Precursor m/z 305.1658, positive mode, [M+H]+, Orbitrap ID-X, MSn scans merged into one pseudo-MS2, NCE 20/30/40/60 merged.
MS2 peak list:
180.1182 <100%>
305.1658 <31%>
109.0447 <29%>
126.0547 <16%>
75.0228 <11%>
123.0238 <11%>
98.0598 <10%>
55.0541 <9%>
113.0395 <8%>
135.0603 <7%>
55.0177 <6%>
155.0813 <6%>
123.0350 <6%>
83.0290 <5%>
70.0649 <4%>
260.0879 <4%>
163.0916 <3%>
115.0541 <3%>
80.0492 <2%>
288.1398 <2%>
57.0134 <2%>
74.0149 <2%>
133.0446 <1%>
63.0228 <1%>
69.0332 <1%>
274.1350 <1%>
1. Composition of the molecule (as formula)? C17H21FN2O2
2. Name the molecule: 4-{3-[(4-fluorophenyl)methyl]pyrrolidine-1-carbonyl}piperidin-2-one
3. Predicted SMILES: C(c1ccc(F)cc1)C1CCN(C(=O)C2CCNC(=O)C2)C1
